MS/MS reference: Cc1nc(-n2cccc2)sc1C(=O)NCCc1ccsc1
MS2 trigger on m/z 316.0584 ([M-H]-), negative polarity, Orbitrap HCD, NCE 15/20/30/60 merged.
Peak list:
mz: 70.9955 163.0326 175.0330 316.0573 57.9751 257.0750 200.0282 98.0606 216.9889 133.0111 66.0091
Int.: 100 97 49 14 9 7 7 5 4 3 3
